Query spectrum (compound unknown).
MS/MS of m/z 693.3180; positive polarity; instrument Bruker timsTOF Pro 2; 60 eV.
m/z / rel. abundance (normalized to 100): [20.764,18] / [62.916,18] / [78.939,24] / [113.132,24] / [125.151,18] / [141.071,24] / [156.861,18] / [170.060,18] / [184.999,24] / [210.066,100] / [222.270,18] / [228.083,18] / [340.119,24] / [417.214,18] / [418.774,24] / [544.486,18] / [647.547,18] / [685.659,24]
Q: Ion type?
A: [2M+H]+
Q: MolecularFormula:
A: C18H23ClN4O
Q: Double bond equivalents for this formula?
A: 9
Q: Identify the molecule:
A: (2R)-2-(4-chlorophenyl)-4-({5H,6H,7H,8H,9H-[1,2,4]triazolo[4,3-a]azepin-3-yl}methyl)morpholine
Q: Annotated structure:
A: c12nnc(CN3CCOC(c4ccc(Cl)cc4)C3)n1CCCCC2
